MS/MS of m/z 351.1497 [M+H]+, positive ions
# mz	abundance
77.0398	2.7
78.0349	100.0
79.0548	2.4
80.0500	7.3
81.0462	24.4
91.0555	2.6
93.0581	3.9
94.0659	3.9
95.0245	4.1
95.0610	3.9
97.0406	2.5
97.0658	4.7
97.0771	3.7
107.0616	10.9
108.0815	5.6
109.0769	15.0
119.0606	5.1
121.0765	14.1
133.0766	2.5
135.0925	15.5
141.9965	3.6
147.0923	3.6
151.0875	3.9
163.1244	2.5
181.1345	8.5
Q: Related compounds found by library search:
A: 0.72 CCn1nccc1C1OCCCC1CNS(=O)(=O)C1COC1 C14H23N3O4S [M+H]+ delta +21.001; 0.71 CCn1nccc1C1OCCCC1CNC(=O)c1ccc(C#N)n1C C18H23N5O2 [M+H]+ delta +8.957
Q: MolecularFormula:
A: C16H22N4O3S
Q: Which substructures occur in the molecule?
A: sulfonamide; pyridine; pyrazole
Q: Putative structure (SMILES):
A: CCn1nccc1C1OCCCC1CNS(=O)(=O)c1cccnc1
Q: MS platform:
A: Bruker timsTOF Pro 2
Q: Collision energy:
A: 60 eV
Q: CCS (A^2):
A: 178.2
